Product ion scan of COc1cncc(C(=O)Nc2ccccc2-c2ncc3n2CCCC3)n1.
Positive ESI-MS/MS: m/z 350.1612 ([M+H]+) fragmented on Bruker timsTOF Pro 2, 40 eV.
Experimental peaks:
ABUNDANT (> 30 %) at m/z 332.1507 [C19H18N5O+] 240.1134 [C14H14N3O+] 109.0399 [C5H5N2O+].
LESS ABUNDANT (5–30 %) at m/z 350.1612 [C19H20N5O2+] 291.1096 290.1034 [C16H12N5O+] 262.1170 198.0663 [C11H8N3O+].
LOW ABUNDANCE (≤ 5 %) at m/z 289.1318 264.1001 213.1249 111.0556 [C5H7N2O+].
Collision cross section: 183.6
